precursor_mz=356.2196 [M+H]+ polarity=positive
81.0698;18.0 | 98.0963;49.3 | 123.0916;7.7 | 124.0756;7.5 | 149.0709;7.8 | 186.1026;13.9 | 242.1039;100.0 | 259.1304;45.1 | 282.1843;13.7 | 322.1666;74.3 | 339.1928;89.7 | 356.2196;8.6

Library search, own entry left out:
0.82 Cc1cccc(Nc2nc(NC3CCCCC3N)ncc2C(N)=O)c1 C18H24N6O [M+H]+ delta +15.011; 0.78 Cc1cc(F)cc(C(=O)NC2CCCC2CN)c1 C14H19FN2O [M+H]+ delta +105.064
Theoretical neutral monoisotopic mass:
355.2121
Molecular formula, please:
C18H25N7O
Which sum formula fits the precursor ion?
C18H26N7O+
Major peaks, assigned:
339.1928 C18H23N6O+; 322.1666 C18H20N5O+; 242.1039 C12H12N5O+
Inferred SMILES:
C1CCCC(N)C1Nc1cc(Nc2ccc(C)c(C)n2)c(C(N)=O)nn1
Which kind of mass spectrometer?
Orbitrap ID-X
Collision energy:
45% (normalized)
